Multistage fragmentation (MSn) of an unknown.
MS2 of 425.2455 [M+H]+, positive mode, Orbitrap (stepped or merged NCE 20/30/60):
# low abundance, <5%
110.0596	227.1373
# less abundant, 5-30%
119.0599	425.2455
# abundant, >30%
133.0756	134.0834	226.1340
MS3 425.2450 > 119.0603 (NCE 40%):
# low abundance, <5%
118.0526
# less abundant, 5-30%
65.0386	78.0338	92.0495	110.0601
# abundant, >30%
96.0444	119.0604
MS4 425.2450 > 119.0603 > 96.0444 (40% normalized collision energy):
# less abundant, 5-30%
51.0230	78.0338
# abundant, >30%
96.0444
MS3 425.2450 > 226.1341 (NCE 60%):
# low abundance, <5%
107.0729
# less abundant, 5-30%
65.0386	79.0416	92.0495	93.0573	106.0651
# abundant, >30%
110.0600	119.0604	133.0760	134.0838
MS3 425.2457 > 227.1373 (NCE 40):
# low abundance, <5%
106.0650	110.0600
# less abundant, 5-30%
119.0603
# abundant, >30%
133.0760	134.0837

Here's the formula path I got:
C26H29N6+ -(C19H22N4)-> C7H7N2+
C26H29N6+ -(C12H13N3)-> C14H16N3+
Formula	C26H28N6
Class	Organoheterocyclic compounds > Pyridines and derivatives > 2-pyridylmethylamines
Smiles	c1ccc(CN(CCN(Cc2ccccn2)Cc2ccccn2)Cc2ccccn2)nc1
Name	TPEN
